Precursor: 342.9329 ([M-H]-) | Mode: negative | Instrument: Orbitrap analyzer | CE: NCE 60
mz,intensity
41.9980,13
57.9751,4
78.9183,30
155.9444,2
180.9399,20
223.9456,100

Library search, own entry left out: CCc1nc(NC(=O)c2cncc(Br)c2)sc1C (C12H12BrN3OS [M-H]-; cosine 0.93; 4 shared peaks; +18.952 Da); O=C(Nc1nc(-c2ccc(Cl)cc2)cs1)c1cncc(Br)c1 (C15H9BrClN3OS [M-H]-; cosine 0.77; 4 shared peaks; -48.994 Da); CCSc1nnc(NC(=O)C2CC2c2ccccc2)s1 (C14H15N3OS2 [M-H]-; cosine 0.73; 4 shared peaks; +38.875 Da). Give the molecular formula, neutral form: C10H9BrN4OS2. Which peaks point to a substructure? 78.9183 = bromide, 41.9980 = cyanate. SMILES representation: CCSc1nnc(NC(=O)c2cncc(Br)c2)s1.
